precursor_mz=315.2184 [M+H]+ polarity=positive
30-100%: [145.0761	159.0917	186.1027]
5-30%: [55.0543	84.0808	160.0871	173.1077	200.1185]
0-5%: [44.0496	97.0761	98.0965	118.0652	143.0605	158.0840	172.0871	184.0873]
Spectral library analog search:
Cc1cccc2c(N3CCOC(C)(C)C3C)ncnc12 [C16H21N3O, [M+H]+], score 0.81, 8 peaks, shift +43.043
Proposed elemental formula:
C18H26N4O
Name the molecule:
2-methyl-1-[3-methyl-4-(6-methylquinazolin-4-yl)piperazin-1-yl]propan-2-ol
Deduced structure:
Cc1ccc2ncnc(N3CCN(CC(C)(C)O)CC3C)c2c1
MS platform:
Orbitrap ID-X
Which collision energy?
NCE 60
